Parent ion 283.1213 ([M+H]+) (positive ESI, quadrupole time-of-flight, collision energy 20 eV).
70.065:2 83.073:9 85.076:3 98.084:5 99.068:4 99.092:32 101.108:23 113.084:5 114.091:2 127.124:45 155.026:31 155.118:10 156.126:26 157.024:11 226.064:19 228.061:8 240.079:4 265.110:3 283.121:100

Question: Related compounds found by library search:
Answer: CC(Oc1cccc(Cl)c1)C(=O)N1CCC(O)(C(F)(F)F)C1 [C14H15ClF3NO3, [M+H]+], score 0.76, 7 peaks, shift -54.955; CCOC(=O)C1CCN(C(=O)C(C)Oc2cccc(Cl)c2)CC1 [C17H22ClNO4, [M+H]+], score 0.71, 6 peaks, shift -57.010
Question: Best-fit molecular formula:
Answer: C14H19ClN2O2
Question: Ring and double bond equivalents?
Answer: 6
Question: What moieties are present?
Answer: amide; secondary amine; benzene ring; piperazine; aryl chloride
Question: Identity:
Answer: 2-(2-chlorophenoxy)-1-(3-methylpiperazin-1-yl)propan-1-one
Question: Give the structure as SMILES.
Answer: CC1CN(C(=O)C(C)Oc2ccccc2Cl)CCN1
